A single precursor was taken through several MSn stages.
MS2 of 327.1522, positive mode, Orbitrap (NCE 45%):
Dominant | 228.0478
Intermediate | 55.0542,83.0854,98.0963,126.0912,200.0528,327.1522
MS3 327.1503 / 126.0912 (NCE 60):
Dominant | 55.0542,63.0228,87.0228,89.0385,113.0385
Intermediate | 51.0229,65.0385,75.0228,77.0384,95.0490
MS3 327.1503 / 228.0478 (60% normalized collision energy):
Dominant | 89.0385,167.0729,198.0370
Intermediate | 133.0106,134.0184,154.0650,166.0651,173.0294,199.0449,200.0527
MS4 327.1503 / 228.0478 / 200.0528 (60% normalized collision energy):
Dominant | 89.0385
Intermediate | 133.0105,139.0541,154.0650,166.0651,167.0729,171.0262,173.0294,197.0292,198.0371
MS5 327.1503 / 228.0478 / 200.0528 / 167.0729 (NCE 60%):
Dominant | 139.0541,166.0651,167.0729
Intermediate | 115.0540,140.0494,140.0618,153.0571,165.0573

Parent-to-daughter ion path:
C19H23N2OS+, minus C12H11NS gives C7H12NO+
C19H23N2OS+, minus C6H13N gives C13H10NOS+, minus CO gives C12H10NS+, minus HS gives C12H9N+
1. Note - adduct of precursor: [M+H]+
2. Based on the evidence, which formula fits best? C19H22N2OS
3. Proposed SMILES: O=C(c1ccc(-c2csc(C3CC3)n2)cc1)N1CCCCCC1
4. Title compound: 1-[4-(2-CYCLOPROPYL-1,3-THIAZOL-4-YL)BENZOYL]AZEPANE
